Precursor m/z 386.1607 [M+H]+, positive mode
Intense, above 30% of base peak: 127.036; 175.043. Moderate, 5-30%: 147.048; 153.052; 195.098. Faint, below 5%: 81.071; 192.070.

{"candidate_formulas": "C13H25ClFN5O5 (+1.6 ppm), C19H25F2NO3S (+2.9 ppm), C13H27N3O8S (+4.0 ppm), C17H25FN3O4P (-8.4 ppm), C18H25ClFN3O3 (-8.9 ppm); 88 CHNOPSFCl formulas within 10 ppm", "formula": "C19H25F2NO3S", "precursor_ion": "C19H26F2NO3S+", "fragments": "195.098 C12H13F2+; 175.043 C7H11O3S+; 153.052 C9H7F2+; 147.048 C6H11O2S+; 127.036 C7H5F2+", "groups": "amide; sulfone; benzene ring; aryl fluoride", "smiles": "O=C(CC1CCCS(=O)(=O)C1)NC1(c2ccc(F)cc2F)CCCCC1", "instrument": "Bruker timsTOF Pro 2", "collision_energy": "40 eV", "ccs": "184.5"}
